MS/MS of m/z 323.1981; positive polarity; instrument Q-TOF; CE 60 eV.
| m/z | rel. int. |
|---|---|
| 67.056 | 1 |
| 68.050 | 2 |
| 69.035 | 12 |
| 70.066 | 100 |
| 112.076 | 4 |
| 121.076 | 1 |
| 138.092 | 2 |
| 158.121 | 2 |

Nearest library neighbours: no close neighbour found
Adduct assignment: [M+H]+
Provide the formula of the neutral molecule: C17H26N2O4
Which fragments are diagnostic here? 70.066 = pyrrolinium (proline/pyrrolidine immonium)
Substructures: ester; amide; pyrrolidine
Report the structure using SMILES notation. CCOC(=O)C1CCC(NC(=O)C2CCCN2C(=O)C2CC2)C1
